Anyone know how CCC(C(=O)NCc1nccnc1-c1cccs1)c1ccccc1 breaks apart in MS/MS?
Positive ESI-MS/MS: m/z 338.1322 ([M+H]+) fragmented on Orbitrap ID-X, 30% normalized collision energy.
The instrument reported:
strong (>30%): 91.054 119.085 175.032 192.059
weak (<5%): 338.133
